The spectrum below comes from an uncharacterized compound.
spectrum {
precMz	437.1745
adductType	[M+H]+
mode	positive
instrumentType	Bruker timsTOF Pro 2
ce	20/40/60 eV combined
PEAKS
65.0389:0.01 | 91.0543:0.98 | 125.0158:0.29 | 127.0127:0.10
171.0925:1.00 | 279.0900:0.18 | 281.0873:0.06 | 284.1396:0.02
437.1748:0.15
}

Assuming [M+H]+, what neutral mass results? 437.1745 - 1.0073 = 436.1672 Da.
Elemental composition C24H25ClN4O2 (+1.4 ppm, RDBE 14), picked from 204 formulas within 10 ppm.
Fragment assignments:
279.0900 C14H16ClN2O2+, loss of C10H10N2
171.0925 C11H11N2+, loss of C13H15ClN2O2
125.0158 C7H6Cl+, loss of C17H20N4O2; chlorobenzyl
91.0543 C7H7+, loss of C17H19ClN4O2; benzyl/tropylium
Observed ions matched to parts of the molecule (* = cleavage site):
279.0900 *CN(C)C(=O)C1CC(=O)N(Cc2ccccc2Cl)C1
171.0925 *Cc1cnn(Cc2ccccc2)c1
125.0158 *Cc1ccccc1Cl
91.0543 *Cc1ccccc1
Answer: C24H25ClN4O2, CN(Cc1cnn(Cc2ccccc2)c1)C(=O)C1CC(=O)N(Cc2ccccc2Cl)C1
